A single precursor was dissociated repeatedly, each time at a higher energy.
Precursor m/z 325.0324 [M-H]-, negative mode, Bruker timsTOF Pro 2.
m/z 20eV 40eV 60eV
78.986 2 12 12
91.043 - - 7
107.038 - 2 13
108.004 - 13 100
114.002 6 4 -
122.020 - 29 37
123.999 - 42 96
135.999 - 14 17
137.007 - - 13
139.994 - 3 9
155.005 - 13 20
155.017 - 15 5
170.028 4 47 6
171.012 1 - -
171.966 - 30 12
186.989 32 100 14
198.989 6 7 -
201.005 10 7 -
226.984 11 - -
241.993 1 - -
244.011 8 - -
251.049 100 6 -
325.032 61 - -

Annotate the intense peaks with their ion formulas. 226.984 C9H7O3S2-; 201.005 C8H9O2S2-; 186.989 C7H7O2S2-; 171.966 C6H4O2S2-; 155.017 C7H7O2S-; 155.005 C6H5NO2S-; 137.007 C7H5OS-; 135.999 C7H4OS-
Based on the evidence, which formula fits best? C13H14N2O4S2
Canonical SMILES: Cc1cc(NC(=O)CSc2ccc(S(C)(=O)=O)cc2)on1
What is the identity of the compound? 2-[(4-methanesulfonylphenyl)sulfanyl]-N-(3-methyl-1,2-oxazol-5-yl)acetamide
